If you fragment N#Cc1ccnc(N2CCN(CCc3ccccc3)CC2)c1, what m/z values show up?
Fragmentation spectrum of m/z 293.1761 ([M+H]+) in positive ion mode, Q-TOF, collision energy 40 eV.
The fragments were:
77.039 = 0.08 [C6H5+]
79.054 = 0.09 [C6H7+]
103.029 = 0.11 [C6H3N2+]
103.054 = 0.07 [C8H7+]
105.070 = 1.00 [C8H9+]
119.061 = 0.07 [C7H7N2+]
119.086 = 0.02 [C9H11+]
120.056 = 0.03 [C6H6N3+]
144.056 = 0.04 [C8H6N3+]
146.072 = 0.89 [C8H8N3+]
148.112 = 0.04 [C10H14N+]
157.064 = 0.03 [C9H7N3+]
172.088 = 0.23 [C10H10N3+]
174.102 = 0.04 [C10H12N3+]
Collision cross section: 175.1
